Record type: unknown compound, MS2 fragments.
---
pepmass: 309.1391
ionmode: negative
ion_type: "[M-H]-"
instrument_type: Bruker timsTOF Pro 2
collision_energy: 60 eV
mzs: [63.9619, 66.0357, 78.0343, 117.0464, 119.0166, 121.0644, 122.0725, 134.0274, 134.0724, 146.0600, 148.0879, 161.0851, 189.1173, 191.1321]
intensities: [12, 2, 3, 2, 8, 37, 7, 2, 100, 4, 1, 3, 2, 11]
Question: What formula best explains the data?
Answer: C14H22N4O2S
Question: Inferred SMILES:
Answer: CC1(S(=O)(=O)N2CCCC(c3n[nH]c(C4CC4)n3)C2)CC1
